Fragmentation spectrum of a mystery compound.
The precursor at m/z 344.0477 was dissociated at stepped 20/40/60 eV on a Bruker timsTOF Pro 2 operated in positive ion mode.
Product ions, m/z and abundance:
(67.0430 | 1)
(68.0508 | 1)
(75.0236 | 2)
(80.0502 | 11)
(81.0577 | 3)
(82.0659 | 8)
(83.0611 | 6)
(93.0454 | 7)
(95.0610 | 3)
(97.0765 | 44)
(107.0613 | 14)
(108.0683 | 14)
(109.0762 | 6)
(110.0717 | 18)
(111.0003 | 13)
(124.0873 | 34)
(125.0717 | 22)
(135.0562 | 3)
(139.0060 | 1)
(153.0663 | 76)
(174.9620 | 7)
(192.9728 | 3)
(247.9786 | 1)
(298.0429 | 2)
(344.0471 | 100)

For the [M+H]+ case the neutral comes to 344.0477 - 1.0073 = 343.0404 Da.
Formula: C13H14ClN3O4S, +3.1 ppm, RDBE 8 (one of 114 candidates at 10 ppm).
Diagnostic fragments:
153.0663 C7H9N2O2+, loss of C6H6ClNO2S
125.0717 C6H9N2O+, loss of C7H6ClNO3S
124.0873 C6H10N3+, loss of C7H5ClO4S
111.0003 C6H4Cl+, loss of C7H11N3O4S
110.0717 C5H8N3+, loss of C8H7ClO4S
108.0683 C6H8N2+, loss of C7H7ClNO4S
107.0613 C6H7N2+, loss of C7H8ClNO4S
97.0765 C5H9N2+, loss of C8H6ClNO4S
80.0502 C5H6N+, loss of C8H9ClN2O4S
Fragment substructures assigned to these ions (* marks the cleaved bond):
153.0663 *C(C(=O)O)c1cnn(C)c1C
124.0873 *NC(*)c1cnn(C)c1C
111.0003 *c1ccccc1Cl
108.0683 *C(*)c1cnn(C)c1C
The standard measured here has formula C13H14ClN3O4S and structure OC(=O)C(NS(=O)(=O)c1ccccc1Cl)c1cnn(C)c1C.
